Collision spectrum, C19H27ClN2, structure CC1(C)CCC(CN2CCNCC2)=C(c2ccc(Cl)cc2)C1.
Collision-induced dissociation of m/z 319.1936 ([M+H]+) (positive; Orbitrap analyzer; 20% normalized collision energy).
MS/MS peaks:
-----
(69.0697; 14) "C5H9+"
(87.0915; 18) "C4H11N2+"
(163.0307; 8) "C10H8Cl+"
(177.0465; 30) "C11H10Cl+"
(180.9841; 2)
(233.1089; 100) "C15H18Cl+"
(319.1931; 36) "C19H28ClN2+"
-----
